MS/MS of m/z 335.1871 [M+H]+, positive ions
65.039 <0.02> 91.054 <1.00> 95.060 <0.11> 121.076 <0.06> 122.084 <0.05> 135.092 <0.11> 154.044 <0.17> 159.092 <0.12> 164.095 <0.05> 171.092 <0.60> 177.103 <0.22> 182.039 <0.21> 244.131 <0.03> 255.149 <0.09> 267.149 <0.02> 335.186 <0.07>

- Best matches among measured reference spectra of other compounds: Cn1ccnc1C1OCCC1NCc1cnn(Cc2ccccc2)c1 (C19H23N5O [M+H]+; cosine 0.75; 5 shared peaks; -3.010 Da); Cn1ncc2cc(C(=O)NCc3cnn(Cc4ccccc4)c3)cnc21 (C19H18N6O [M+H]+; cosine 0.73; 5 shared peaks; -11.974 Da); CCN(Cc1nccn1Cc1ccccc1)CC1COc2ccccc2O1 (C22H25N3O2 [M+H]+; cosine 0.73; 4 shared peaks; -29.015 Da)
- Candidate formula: C20H22N4O
- Give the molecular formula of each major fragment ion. 177.103 C10H13N2O+; 171.092 C11H11N2+; 91.054 C7H7+
- Proposed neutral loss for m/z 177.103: C10H10N2
- Class-specific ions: 91.054 = benzyl/tropylium
- Output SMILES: CC(=O)Nc1cc(NCc2cnn(Cc3ccccc3)c2)ccc1C
- Name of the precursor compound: N-(5-{[(1-benzyl-1H-pyrazol-4-yl)methyl]amino}-2-methylphenyl)acetamide
- Instrument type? Bruker timsTOF Pro 2
- Collision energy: 20/40/60 eV combined
- CCS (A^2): 182.2
